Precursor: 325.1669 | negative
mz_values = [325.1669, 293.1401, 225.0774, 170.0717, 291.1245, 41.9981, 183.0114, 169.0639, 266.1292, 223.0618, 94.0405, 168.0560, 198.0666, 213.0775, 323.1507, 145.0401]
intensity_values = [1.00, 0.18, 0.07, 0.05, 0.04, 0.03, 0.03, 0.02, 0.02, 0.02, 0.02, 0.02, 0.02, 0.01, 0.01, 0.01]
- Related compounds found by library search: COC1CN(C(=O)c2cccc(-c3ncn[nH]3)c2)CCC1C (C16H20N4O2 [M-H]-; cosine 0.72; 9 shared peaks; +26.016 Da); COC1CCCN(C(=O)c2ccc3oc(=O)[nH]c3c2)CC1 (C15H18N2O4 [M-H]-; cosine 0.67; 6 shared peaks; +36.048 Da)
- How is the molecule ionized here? [M-H]-
- Monoisotopic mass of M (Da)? 326.1743
- Formula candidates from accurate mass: C18H22N4O2 (-0.3 ppm), C13H23ClN8 (+2.3 ppm), C13H25F3N4S (-3.1 ppm), C11H19FN10O (+4.4 ppm); 17 CHNOPSFCl formulas within 5 ppm
- What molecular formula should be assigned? C18H22N4O2
- Note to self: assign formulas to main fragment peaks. 293.1401 C17H17N4O-; 225.0774 C12H9N4O-; 170.0717 C10H8N3-
- Diagnostic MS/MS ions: 41.9981 = cyanate
- Functional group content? amide; methoxy; aniline nitrogen; benzene ring; piperidine
- What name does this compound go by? N-[3-(4-methoxy-4-methylpiperidine-1-carbonyl)phenyl]pyrazin-2-amine
- What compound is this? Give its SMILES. COC1(C)CCN(C(=O)c2cccc(Nc3cnccn3)c2)CC1
- Instrument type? Orbitrap ID-X
- CE: NCE 20/60 merged
